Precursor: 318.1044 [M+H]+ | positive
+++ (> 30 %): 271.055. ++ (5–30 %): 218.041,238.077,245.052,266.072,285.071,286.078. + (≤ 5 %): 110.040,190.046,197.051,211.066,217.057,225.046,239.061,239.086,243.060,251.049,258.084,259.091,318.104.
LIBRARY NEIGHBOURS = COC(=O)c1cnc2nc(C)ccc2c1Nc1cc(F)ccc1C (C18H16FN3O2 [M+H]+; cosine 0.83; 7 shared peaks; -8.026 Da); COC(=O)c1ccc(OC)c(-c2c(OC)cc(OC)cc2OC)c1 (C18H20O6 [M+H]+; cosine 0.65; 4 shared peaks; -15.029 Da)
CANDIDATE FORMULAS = C16H13F2N3O2 (-1.4 ppm), C10H21ClFN3O3S (-1.6 ppm), C8H15ClF3N7O (-2.4 ppm), C9H10F3N9O (+3.4 ppm), C11H11N9O3 (-4.3 ppm); 32 CHNOPSFCl formulas within 5 ppm
FORMULA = C16H13F2N3O2
SMILES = COC(=O)c1cc2c(ncn2C)c(F)c1Nc1ccccc1F
INSTRUMENT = Orbitrap ID-X
COLLISION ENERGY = 60% (normalized)
